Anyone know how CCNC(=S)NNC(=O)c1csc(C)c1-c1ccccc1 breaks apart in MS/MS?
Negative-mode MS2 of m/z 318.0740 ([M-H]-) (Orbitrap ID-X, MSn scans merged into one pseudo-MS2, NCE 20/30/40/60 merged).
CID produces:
+++ over 30%: 231.059 173.043 57.009 172.035 318.073 71.979
++ 5 to 30%: 69.046 41.998 284.086 213.049 101.017 141.071
